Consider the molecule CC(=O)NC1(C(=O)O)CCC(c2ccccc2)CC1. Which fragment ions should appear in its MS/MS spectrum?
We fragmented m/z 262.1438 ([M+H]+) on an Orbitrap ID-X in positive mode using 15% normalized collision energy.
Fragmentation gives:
174.1276,0.31
216.1380,1.00
220.1330,0.13
244.1328,0.03
262.1434,0.04
